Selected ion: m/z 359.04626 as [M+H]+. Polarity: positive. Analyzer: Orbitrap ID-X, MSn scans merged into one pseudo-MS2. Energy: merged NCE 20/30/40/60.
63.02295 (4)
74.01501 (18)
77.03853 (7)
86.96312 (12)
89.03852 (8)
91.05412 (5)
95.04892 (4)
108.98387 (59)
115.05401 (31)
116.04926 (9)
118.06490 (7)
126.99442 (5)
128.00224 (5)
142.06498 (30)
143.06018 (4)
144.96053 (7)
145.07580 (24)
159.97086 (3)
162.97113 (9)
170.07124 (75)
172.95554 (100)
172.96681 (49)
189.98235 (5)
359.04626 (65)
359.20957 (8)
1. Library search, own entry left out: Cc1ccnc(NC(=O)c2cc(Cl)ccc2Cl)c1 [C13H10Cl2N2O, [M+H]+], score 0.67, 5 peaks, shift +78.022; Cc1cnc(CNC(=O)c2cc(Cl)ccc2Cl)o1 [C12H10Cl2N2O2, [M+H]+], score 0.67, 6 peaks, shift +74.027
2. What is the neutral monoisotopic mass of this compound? 358.0388
3. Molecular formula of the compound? C17H12Cl2N4O
4. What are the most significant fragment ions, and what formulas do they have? 172.95554 C7H3Cl2O+; 170.07124 C10H8N3+; 145.07580 C9H9N2+; 108.98387 C6H2Cl+; 74.01501 C6H2+
5. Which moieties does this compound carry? amide, benzene ring, pyrazole, aryl chloride
6. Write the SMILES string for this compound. O=C(NN=Cc1cn[nH]c1-c1ccccc1)c1ccc(Cl)cc1Cl
7. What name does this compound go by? 2,4-dichloro-N'-[(3-phenyl-1H-pyrazol-4-yl)methylene]benzohydrazide
